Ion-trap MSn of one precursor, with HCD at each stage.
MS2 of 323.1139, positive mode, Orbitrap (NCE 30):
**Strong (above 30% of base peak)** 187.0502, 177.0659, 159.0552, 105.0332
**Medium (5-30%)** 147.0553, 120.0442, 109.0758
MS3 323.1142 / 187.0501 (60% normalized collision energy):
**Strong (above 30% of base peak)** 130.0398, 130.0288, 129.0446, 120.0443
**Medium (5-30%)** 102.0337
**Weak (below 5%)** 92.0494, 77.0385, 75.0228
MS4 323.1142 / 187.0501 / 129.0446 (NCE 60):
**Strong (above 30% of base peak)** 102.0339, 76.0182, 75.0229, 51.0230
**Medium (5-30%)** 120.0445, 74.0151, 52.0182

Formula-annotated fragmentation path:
C17H15N4O3+, minus C7H8N2O gives C10H7N2O2+, minus C2H2O2 gives C8H5N2+
- So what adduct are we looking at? [M+H]+
- Formula: C17H14N4O3
- Best-matching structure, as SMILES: O=C(Cn1cnc2ccccc2c1=O)NNC(=O)c1ccccc1
